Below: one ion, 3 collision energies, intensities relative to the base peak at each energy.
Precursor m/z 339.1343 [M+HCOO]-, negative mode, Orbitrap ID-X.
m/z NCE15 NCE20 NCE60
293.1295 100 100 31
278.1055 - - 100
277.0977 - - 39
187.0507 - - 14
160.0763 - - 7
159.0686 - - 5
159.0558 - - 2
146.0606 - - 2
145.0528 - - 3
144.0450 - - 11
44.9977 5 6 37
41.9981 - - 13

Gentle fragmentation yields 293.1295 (C18H17N2O2-) as the main ion, while stronger fragmentation makes 278.1055 (C17H14N2O2-) the main ion.
Identify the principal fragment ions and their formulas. 293.1295 C18H17N2O2-; 278.1055 C17H14N2O2-; 277.0977 C17H13N2O2-; 187.0507 C10H7N2O2-; 144.0450 C9H6NO-; 41.9981 CNO-
Candidate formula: C18H18N2O2
Which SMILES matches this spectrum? CC1(C)C(=O)Nc2cc(C(=O)NCc3ccccc3)ccc21
